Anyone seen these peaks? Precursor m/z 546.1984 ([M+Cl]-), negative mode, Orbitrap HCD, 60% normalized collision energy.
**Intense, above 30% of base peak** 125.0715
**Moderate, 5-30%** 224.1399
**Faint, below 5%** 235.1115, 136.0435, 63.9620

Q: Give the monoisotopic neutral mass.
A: 511.2287
Q: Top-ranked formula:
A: C23H37N5O4S2
Q: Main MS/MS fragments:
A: 224.1399 C11H18N3O2-; 125.0715 C6H9N2O-
Q: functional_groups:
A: amide, secondary amine, sulfonamide, thioether, benzene ring
Q: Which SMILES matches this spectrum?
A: C1(NC(=O)C(C)(C)C)=NN(C(=O)C(C)(C)C)C(CNS(=O)(=O)CCNCC)(c2ccccc2)S1
Q: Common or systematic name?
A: Litronesib
